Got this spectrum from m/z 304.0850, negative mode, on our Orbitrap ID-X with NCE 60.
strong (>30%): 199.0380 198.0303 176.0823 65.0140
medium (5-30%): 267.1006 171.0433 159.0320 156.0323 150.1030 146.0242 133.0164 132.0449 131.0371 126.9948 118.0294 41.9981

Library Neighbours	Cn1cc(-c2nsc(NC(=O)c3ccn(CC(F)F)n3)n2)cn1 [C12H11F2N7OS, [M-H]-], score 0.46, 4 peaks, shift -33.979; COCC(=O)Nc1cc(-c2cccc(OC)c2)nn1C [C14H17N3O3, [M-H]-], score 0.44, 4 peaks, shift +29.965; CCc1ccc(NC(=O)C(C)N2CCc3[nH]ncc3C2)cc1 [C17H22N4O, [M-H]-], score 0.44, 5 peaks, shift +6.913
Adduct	[M-H]-
Candidate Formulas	C14H16N3O3P (-2.1 ppm), C10H21F2NO3S2 (-2.7 ppm), C15H16ClN3O2 (-2.7 ppm); 25 CHNOPSFCl formulas within 5 ppm
Formula	C15H16ClN3O2
Diagnostic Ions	41.9981 = cyanate
Smiles	O=C(Nc1cc(C2CCCC2)[nH]n1)c1cc(O)ccc1Cl
